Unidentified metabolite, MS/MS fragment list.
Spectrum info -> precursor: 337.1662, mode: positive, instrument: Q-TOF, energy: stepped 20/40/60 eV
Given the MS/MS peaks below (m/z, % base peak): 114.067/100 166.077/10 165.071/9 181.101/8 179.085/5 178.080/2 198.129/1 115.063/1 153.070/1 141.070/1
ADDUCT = [M+H]+
FORMULA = C19H20N4O2
GROUPS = urea; benzene ring
SMILES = Cc1nc(CNC(=O)NCCc2cccc(-c3ccccc3)c2)no1
